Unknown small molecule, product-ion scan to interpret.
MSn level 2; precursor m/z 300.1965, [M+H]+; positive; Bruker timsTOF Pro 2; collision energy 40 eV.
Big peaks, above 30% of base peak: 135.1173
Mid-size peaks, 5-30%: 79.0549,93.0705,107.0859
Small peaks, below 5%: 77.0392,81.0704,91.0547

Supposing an [M+H]+ ion, M works out to 300.1965 - 1.0073 = 299.1892 Da.
Only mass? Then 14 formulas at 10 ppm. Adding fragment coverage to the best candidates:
C12H25N7S 0.0 ppm, 100%
C16H26FNO3 -1.5 ppm, 100%
C19H25NO2 +2.3 ppm, 100%
C14H26ClN5 +5.2 ppm, 100%
C14H23F2N5 -9.8 ppm, 100%
Candidates C19H25NO2 and C12H25N7S share identical fragment coverage; final call C19H25NO2 (+2.3 ppm, RDBE 8).
Assign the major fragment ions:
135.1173 C10H15+, loss of C9H11NO2
107.0859 C8H11+, loss of C11H15NO2
93.0705 C7H9+, loss of C12H17NO2
79.0549 C6H7+, loss of C13H19NO2
Rough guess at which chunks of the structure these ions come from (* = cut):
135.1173 *C12CC3CC(CC(C3)C1)C2
79.0549 *c1ccccc1
Conclusion: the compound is CC(Oc1ccccc1)C(=O)NC12CC3CC(CC(C3)C1)C2, formula C19H25NO2.
